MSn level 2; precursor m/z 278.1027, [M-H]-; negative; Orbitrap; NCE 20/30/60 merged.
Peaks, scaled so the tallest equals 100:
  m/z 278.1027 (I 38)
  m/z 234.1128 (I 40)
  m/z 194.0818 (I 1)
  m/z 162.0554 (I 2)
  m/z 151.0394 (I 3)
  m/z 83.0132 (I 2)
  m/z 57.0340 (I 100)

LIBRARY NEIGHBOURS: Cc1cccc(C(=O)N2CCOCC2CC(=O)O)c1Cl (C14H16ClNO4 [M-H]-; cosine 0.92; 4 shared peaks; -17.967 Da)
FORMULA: C14H17NO5
FRAGMENTS: 234.1128 C13H16NO3-; 57.0340 C3H5O-
GROUPS: carboxylic acid; amide; methoxy; benzene ring; morpholine
SMILES: c1(C(=O)N2CCOCC2CC(=O)O)ccccc1OC
